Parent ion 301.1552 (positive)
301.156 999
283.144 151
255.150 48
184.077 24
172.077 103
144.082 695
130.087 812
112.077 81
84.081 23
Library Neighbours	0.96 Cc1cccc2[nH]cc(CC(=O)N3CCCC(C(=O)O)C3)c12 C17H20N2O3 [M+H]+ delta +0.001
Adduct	[M+H]+
Formula	C17H20N2O3
Fragments	283.144 C17H19N2O2+, 255.150 C16H19N2O+, 172.077 C11H10NO+, 144.082 C10H10N+, 130.087 C6H12NO2+, 112.077 C6H10NO+
Diagnostic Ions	84.081 = tetrahydropyridinium (piperidine type)
Smiles	Cc1ccc2c(CC(=O)N3CCCC(C(=O)O)C3)c[nH]c2c1
Instrument	Bruker timsTOF Pro 2
Collision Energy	20 eV
Ccs	171.5
